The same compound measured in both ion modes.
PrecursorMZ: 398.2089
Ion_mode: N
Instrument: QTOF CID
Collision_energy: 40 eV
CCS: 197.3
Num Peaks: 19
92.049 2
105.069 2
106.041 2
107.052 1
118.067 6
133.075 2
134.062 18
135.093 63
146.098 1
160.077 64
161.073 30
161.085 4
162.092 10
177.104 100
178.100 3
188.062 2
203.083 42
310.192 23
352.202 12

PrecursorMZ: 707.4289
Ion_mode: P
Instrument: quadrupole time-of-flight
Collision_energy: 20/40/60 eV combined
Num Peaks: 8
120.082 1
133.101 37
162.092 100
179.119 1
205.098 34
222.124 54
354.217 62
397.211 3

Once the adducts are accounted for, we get 353.2107 from 398.2089 as [M+HCOO]-, 353.2108 from 707.4289 as [2M+H]+.
Which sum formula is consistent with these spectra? C21H27N3O2. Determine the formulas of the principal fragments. from the [M+HCOO]- precursor, 203.083 C11H11N2O2-, 177.104 C10H13N2O-, 161.073 C9H9N2O-, 160.077 C10H10NO-, 135.093 C8H11N2-. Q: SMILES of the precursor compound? O=C(NC(C)c1cccc(NC(C)=O)c1)NC(C)c1cc(C)ccc1C.
